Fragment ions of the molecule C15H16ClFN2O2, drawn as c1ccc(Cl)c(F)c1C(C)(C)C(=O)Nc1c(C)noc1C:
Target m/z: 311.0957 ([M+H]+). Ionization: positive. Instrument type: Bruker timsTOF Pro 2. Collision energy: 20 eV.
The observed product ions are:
<peaks>
171.0379;1000
143.0065;109
141.0665;90
311.0965;43
113.0716;25
</peaks>
CCS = 169.3
